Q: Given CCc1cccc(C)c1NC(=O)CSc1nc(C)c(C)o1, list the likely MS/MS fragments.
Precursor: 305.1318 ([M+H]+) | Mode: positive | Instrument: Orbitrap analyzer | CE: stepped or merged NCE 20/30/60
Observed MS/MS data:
major, >30%: 82.0648 / 142.0320 [C6H8NOS+] / 170.0271 [C7H8NO2S+] / 305.1314 [C16H21N2O2S+] | moderate, 5-30%: 55.0539 / 98.0597 [C5H8NO+] / 100.0211 [C4H6NS+] / 128.0162 [C5H6NOS+] / 287.1216 [C16H19N2OS+] | minor, <5%: 42.0336 [C2H4N+] / 54.0335 [C3H4N+] / 120.0804 [C8H10N+] / 134.0961 [C9H12N+] / 144.0805 [C10H10N+] / 158.0963 [C11H12N+] / 160.0427
